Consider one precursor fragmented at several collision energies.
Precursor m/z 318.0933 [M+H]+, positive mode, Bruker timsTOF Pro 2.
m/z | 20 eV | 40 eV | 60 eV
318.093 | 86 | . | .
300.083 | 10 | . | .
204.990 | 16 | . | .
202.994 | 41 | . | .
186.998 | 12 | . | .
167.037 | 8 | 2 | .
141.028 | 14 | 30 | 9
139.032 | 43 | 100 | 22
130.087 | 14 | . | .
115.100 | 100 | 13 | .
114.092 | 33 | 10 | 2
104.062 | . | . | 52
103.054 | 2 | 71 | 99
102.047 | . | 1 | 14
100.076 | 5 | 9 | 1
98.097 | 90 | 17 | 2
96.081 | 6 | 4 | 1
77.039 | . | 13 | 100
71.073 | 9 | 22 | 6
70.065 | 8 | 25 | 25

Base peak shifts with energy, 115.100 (C6H13NO+) first, then 77.039 (C6H5+) at the top of the ramp.
{"fragments": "202.994 C8H8ClO2S+, 186.998 C8H8ClOS+, 139.032 C8H8Cl+, 115.100 C6H13NO+, 114.092 C6H12NO+, 104.062 C8H8+, 103.054 C8H7+, 102.047 C8H6+", "formula": "C14H20ClNO3S", "smiles": "C1C(C)OC(C)CN1S(=O)(=O)c1cc(C)c(Cl)cc1C"}
